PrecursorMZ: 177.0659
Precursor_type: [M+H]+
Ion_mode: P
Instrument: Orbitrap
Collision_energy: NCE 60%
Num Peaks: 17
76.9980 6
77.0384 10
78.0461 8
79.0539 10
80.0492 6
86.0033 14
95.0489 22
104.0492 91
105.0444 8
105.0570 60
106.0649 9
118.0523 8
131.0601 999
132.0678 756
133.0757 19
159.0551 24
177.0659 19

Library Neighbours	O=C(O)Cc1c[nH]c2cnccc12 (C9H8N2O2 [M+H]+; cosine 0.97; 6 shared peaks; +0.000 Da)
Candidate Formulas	C9H8N2O2 (+0.3 ppm)
Formula	C9H8N2O2
Fragments	132.0678 C8H8N2+, 131.0601 C8H7N2+
Groups	carboxylic acid, benzene ring, imidazole
Smiles	O=C(O)Cc1ccc2nc[nH]c2c1
